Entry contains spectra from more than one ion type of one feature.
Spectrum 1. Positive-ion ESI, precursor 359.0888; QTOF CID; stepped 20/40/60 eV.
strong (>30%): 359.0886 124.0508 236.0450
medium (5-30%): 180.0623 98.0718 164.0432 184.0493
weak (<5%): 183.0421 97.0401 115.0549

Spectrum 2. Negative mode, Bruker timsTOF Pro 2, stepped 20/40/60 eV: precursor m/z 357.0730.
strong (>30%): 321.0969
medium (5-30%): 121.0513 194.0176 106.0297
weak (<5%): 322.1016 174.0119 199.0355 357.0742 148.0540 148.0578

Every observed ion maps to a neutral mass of 358.0815 from 359.0888 as [M+H]+, 358.0803 from 357.0730 as [M-H]-.
Chemical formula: C15H14ClF3N4O
Can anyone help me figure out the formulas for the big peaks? from the [M-H]- precursor, 321.0969 C15H12F3N4O-, 194.0176 C10H6ClFN-, 174.0119 C10H5ClN-, 121.0513 C5H5N4-
Can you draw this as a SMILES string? Cn1ncc(C(=O)NC2(c3cc(C(F)(F)F)ccc3Cl)CC2)c1N
Library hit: 5-amino-N-{1-[2-chloro-5-(trifluoromethyl)phenyl]cyclopropyl}-1-methyl-1H-pyrazole-4-carboxamide
